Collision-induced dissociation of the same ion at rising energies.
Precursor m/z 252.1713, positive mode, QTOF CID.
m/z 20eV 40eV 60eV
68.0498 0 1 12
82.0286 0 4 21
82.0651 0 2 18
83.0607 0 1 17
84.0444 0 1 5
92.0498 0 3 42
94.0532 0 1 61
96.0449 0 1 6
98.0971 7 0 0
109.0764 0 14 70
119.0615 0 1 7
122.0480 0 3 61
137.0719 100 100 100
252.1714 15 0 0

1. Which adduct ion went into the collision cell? [M+H]+
2. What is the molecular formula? C13H21N3O2
3. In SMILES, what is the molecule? C1CCC(CO)N(C(=O)c2cn(C)nc2CC)C1
4. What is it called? [1-(3-ethyl-1-methyl-1H-pyrazole-4-carbonyl)piperidin-2-yl]methanol
